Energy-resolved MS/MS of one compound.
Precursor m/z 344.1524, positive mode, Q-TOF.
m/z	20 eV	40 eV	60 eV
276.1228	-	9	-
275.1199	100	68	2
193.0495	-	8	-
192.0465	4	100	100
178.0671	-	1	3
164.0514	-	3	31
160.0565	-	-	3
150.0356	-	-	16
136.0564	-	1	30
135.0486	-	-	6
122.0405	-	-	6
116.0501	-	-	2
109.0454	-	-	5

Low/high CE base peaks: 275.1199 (C15H16FN2O2+) / 192.0465 (C10H7FNO2+).
Adduct: [M+H]+
Fragments: 275.1199 C15H16FN2O2+, 192.0465 C10H7FNO2+, 164.0514 C9H7FNO+, 150.0356 C8H5FNO+, 136.0564 C8H7FN+
Formula: C17H18FN5O2
Smiles: O=C1CCc2cc(C(=O)N3CCCC3Cn3ccnn3)c(F)cc2N1
Name: 7-fluoro-6-[(2S)-2-[(1H-1,2,3-triazol-1-yl)methyl]pyrrolidine-1-carbonyl]-1,2,3,4-tetrahydroquinolin-2-one
